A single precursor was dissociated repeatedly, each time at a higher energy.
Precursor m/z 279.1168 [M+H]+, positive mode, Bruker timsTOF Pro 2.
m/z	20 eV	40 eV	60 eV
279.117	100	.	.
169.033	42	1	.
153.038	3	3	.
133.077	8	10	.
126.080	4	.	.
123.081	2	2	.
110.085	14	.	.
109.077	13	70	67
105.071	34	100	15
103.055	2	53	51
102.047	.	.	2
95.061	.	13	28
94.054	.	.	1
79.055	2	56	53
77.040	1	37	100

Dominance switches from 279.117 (C14H19N2O2S+) to 77.040 (C6H5+) across the collision energy range.
Fragments: 169.033 C8H9O2S+; 110.085 C6H10N2+; 109.077 C6H9N2+; 105.071 C8H9+; 103.055 C8H7+; 95.061 C5H7N2+; 79.055 C6H7+; 77.040 C6H5+
Formula: C14H18N2O2S
Smiles: CCc1ccc(S(=O)(=O)n2cc(C)nc2CC)cc1
